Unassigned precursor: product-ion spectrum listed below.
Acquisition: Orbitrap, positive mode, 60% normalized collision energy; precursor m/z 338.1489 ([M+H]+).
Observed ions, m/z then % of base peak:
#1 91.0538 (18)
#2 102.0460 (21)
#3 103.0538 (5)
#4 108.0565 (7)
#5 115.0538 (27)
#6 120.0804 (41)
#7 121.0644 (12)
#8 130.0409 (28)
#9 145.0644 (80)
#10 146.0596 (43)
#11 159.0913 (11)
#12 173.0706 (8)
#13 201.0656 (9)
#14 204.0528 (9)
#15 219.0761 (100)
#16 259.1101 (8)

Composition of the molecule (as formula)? C19H19N3O3
Detected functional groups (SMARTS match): amide, alcohol, methoxy, benzene ring, pyrazole
Which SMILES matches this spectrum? COc1cccc(-c2cc(C(=O)Nc3cc(CO)ccc3C)[nH]n2)c1
